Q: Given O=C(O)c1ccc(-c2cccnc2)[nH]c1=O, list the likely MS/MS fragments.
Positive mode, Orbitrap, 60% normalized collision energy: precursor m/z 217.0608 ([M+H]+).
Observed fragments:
S (over 30%): m/z 116.0492	134.0598	142.0524	143.0603
M (5 to 30%): m/z 89.0383	171.0553
W (up to 5%): m/z 104.0492	117.0571	144.0556	199.0504
